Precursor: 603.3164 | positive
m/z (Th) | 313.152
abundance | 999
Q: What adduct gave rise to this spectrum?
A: [2M+Na]+
Q: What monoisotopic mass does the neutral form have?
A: 290.1630
Q: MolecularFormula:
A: C16H22N2O3
Q: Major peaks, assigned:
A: 313.152 C16H22N2NaO3+
Q: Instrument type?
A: Bruker timsTOF Pro 2
Q: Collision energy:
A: 60 eV
Q: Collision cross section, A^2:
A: 247.3
